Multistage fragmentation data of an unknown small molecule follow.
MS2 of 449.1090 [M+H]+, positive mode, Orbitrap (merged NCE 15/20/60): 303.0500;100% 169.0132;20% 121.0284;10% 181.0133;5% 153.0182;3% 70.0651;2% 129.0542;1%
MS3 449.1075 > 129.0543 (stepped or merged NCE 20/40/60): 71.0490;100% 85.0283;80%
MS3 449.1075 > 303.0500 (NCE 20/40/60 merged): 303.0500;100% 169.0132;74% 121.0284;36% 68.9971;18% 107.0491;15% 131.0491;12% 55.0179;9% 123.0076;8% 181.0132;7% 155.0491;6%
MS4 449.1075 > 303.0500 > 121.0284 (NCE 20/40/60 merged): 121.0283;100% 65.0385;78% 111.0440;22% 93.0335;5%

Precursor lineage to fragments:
C21H21O11+ -(C15H12O8)-> C6H9O3+
C21H21O11+ -(C6H10O4)-> C15H11O7+
1. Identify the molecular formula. C21H20O11
2. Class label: Flavonoids / Flavonoid glycosides
3. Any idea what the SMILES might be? CC1OC(Oc2cc(O)c3c(=O)c(O)c(-c4ccc(O)cc4)oc3c2O)C(O)C(O)C1O
4. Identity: Rhodionin
5. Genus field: Rhodiola
